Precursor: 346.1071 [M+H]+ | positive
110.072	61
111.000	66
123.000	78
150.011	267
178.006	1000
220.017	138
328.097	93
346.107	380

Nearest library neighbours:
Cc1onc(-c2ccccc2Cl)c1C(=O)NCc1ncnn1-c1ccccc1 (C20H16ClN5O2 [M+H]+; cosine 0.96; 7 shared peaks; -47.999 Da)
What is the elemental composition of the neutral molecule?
C16H16ClN5O2
Which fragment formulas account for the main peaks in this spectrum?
220.017 C11H7ClNO2+, 178.006 C9H5ClNO+, 150.011 C8H5ClN+
Structural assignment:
CCc1nc(CNC(=O)c2c(-c3ccccc3Cl)noc2C)n[nH]1
Instrument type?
Bruker timsTOF Pro 2
CE:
stepped 20/40/60 eV
Collision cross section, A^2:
179.6
